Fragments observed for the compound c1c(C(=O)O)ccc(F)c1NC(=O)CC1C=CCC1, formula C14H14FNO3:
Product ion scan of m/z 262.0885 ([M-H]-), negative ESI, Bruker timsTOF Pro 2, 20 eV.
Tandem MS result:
91.0548 6
110.0405 45
132.0446 3
198.0924 11
218.0985 100
242.0824 11
262.0885 21
